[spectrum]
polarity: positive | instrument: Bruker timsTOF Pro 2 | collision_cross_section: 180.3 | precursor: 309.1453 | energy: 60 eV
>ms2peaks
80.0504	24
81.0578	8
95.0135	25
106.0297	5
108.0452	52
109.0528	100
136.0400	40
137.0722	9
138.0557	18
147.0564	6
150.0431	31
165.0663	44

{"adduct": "[M+H]+", "formula": "C15H20N2O5", "precursor_ion": "C15H21N2O5+", "groups": "carboxylic acid; amide; pyridine", "smiles": "Cn1cc(C(=O)NCC(C(=O)O)C2CCOCC2)ccc1=O", "name": "3-[(1-methyl-6-oxo-1,6-dihydropyridin-3-yl)formamido]-2-(oxan-4-yl)propanoic acid"}
